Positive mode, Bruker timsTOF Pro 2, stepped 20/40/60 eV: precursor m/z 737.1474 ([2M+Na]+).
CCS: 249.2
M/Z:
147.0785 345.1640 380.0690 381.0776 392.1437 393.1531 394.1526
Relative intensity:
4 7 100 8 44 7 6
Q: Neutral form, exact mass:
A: 357.0795
Q: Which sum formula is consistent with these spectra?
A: C14H16FN3O5S
Q: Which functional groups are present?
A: carboxylic acid, sulfonamide, benzene ring, pyrazole, aryl fluoride
Q: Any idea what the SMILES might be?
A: CC(C)n1ccc(NS(=O)(=O)c2ccc(OCC(=O)O)c(F)c2)n1
Q: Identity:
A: 2-(2-fluoro-4-{[1-(propan-2-yl)-1H-pyrazol-3-yl]sulfamoyl}phenoxy)acetic acid
